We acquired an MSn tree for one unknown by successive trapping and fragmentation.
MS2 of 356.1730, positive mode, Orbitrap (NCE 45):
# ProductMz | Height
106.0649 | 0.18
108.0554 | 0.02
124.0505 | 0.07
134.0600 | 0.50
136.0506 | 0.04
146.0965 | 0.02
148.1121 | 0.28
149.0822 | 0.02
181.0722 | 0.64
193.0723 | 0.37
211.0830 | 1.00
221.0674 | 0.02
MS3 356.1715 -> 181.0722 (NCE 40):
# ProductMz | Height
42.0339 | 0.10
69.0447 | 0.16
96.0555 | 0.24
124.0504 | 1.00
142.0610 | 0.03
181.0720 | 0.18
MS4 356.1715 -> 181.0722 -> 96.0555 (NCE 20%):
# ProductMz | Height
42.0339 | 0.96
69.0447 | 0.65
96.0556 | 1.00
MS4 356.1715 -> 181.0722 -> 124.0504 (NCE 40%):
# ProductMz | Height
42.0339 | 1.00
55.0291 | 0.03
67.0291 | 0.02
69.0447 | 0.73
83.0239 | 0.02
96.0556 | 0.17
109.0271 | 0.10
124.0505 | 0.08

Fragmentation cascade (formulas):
C18H22N5O3+ -(C11H13NO)-> C7H9N4O2+ -(C2H3NO)-> C5H6N3O+
1. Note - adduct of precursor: [M+H]+
2. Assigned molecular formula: C18H21N5O3
3. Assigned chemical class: Organoheterocyclic compounds > Imidazopyrimidines > Purines and purine derivatives
4. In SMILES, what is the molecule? CC(C)c1ccc(NC(=O)Cn2cnc3c2c(=O)n(C)c(=O)n3C)cc1
